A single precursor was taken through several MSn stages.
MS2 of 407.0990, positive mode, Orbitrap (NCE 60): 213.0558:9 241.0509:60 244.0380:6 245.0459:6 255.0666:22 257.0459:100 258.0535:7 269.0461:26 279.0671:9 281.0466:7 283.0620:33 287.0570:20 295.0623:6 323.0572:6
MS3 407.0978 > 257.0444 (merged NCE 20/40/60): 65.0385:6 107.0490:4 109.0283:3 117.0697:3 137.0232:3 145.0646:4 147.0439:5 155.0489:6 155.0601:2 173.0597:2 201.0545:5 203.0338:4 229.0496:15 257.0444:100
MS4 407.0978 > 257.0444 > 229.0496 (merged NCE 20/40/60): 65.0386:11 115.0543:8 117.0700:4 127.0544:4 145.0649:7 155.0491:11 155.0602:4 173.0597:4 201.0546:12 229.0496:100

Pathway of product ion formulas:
C19H19O10+ -(C5H10O5)-> C14H9O5+ -(CO)-> C13H9O4+
Q: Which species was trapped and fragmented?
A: [M+H]+
Q: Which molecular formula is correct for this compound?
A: C19H18O10
Q: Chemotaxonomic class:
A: Organoheterocyclic compounds > Benzopyrans
Q: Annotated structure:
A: c1(O)c(C2OC(CO)C(O)C(O)C2O)c(O)cc2oc3ccc(O)cc3c(=O)c12
Q: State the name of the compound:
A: Neolancerin
